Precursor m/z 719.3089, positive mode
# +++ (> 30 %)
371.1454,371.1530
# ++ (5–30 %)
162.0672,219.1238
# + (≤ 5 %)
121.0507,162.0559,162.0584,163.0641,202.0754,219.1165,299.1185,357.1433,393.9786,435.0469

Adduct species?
[2M+Na]+
What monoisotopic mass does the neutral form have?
348.1598
Molecular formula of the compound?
C17H21FN4O3
Which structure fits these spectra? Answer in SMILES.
C(C)Cc1n[nH]c(C2CN(C(=O)COc3ccccc3F)CCO2)n1
Instrument:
Bruker timsTOF Pro 2
CE:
60 eV
CCS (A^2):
257.4
